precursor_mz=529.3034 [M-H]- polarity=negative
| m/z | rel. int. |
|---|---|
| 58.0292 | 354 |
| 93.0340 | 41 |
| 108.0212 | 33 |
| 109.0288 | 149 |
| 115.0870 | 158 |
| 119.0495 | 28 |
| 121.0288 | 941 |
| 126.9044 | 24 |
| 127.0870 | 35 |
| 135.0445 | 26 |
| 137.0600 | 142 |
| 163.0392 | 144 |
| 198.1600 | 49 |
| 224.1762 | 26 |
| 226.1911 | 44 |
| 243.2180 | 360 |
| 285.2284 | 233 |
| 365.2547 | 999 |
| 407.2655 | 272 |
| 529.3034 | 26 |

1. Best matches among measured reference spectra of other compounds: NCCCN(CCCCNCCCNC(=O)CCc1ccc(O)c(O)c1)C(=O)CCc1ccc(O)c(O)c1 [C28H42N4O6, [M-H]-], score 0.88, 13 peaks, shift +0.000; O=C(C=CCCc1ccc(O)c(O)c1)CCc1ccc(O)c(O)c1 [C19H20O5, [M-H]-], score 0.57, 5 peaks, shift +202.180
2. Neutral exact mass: 530.3104
3. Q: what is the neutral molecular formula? C28H42N4O6
4. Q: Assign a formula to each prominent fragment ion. 407.2655 C21H35N4O4-; 365.2547 C19H33N4O3-; 243.2180 C12H27N4O-; 121.0288 C7H5O2-; 58.0292 C2H4NO-
5. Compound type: Benzenoids / Phenols
6. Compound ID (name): Kukoamine A
7. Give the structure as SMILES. O=C(CCc1ccc(O)c(O)c1)NCCCNCCCCNCCCNC(=O)CCc1ccc(O)c(O)c1
8. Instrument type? Orbitrap ID-X
9. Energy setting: NCE 60%
